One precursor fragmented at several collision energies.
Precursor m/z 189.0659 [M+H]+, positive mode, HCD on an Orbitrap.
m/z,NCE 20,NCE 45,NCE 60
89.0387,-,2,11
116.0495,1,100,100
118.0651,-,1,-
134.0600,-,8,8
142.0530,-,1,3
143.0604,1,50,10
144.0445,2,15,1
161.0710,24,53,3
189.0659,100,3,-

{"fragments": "161.0710 C9H9N2O+, 144.0445 C9H6NO+, 143.0604 C9H7N2+", "formula": "C10H8N2O2", "smiles": "Nc1c(C(=O)O)ncc2ccccc12"}
